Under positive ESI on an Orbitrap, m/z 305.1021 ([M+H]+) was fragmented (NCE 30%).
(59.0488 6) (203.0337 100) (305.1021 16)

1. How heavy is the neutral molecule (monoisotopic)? 304.0947
2. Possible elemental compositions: C12H12F4N4O (+0.3 ppm), C16H16O6 (+0.4 ppm), C14H16ClF3N2 (-1.9 ppm), C8H20N2O8S (+2.6 ppm), C9H13F5N4O2 (-3.4 ppm); 31 CHNOPSFCl formulas within 5 ppm
3. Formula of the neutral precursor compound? C16H16O6
4. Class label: Coumarins and derivatives
5. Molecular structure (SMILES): CC(C)(O)C(O)COc1c2ccoc2cc2oc(=O)ccc12
6. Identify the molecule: Oxypeucedanin
7. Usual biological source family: Apiaceae
